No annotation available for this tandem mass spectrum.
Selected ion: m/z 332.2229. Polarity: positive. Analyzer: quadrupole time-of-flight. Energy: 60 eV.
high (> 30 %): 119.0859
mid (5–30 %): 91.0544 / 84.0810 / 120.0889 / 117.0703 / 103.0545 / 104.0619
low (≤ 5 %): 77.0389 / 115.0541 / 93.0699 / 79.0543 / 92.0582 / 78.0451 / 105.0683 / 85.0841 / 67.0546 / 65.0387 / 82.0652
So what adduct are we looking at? [M+H]+. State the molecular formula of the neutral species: C20H29NO3. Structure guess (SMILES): O=C(Cc1cc(C)ccc1C)N1CCC(OC2CCOCC2)CC1.
